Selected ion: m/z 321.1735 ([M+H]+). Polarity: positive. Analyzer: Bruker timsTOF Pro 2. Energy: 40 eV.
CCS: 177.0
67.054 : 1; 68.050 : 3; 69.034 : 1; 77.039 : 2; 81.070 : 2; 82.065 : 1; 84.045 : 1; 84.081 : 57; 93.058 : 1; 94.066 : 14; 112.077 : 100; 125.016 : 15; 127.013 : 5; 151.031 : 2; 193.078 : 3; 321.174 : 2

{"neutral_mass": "320.1655", "formula": "C18H25ClN2O", "fragments": "125.016 C7H6Cl+; 112.077 C6H10NO+; 84.081 C5H10N+", "groups": "amide, secondary amine, benzene ring, piperidine, aryl chloride", "smiles": "O=C(NCC1(c2cccc(Cl)c2)CCCC1)C1CCNCC1"}
